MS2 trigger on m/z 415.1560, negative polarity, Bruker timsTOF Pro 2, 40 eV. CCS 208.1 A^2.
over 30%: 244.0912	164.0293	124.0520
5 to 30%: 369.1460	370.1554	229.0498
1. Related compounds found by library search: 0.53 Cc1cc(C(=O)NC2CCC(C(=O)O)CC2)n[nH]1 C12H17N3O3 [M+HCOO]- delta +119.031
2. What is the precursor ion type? [M+HCOO]-
3. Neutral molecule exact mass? 370.1576
4. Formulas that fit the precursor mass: C18H22N6OS (+0.6 ppm), C13H25F2N4O4P (-0.9 ppm), C16H29Cl2FN2O2 (-3.3 ppm), C15H20F2N6O3 (+3.5 ppm), C17H26N2O5S (+4.2 ppm); 84 CHNOPSFCl formulas within 10 ppm
5. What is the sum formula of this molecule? C18H22N6OS
6. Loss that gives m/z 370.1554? CHO2
7. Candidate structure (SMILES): Cc1csc2ncnc(N3CCC(CNC(=O)c4cnn(C)c4)CC3)c12
